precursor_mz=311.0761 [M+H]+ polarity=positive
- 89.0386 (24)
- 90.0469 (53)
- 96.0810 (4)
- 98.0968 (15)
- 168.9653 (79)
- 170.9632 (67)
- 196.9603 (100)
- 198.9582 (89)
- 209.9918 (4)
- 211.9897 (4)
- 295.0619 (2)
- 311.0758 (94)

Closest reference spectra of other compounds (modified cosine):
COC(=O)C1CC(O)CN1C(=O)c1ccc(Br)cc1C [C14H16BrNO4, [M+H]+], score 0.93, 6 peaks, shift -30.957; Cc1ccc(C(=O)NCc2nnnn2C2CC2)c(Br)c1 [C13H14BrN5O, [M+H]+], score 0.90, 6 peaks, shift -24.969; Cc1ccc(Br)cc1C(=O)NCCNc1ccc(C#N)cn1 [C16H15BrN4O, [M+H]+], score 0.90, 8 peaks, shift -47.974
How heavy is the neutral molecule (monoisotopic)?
310.0681
Candidate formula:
C14H19BrN2O
Fragment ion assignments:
209.9918 C9H9BrN+; 196.9603 C8H6BrO+; 168.9653 C7H6Br+; 98.0968 C6H12N+; 96.0810 C6H10N+; 90.0469 C7H6+; 89.0386 C7H5+
Exam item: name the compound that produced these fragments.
3-bromo-2-methyl-N-[(piperidin-3-yl)methyl]benzamide
Annotated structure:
Cc1c(Br)cccc1C(=O)NCC1CCCNC1
MS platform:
Bruker timsTOF Pro 2
Collision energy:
stepped 20/40/60 eV
Collision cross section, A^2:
167.7
